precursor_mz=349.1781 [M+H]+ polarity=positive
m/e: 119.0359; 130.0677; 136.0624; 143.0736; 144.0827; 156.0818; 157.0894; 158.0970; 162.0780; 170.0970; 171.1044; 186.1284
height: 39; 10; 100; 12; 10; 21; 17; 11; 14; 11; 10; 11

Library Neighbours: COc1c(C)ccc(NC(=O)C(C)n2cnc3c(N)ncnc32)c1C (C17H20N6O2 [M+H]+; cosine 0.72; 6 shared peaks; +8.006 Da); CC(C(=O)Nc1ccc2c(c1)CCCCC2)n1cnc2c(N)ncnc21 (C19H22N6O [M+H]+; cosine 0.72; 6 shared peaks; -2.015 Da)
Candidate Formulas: C17H25N4O2P (-2.0 ppm), C19H20N6O (+2.8 ppm), C20H25FO4 (-8.2 ppm); 52 CHNOPSFCl formulas within 10 ppm
Formula: C19H20N6O
Fragments: 162.0780 C7H8N5+, 157.0894 C11H11N+, 156.0818 C11H10N+, 136.0624 C5H6N5+, 119.0359 C5H3N4+
Smiles: CC(C(=O)Nc1ccc2c(c1)C=CCCC2)n1cnc2c(N)ncnc21
Instrument: Bruker timsTOF Pro 2
Collision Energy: 60 eV
Ccs: 195.5
